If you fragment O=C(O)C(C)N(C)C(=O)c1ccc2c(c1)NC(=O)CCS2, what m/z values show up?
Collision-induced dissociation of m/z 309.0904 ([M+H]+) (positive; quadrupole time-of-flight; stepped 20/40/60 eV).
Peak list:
strong (>30%): 206.027
medium (5-30%): 122.006 [C6H4NS+] 136.020 117.057 [C8H7N+] 151.019
weak (<5%): 79.056 151.023 [C8H7OS+] 150.037 [C8H8NS+] 150.003 [C7H4NOS+] 178.033 [C9H8NOS+] 136.023 [C7H6NS+] 123.026 [C7H7S+]
CCS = 175.9
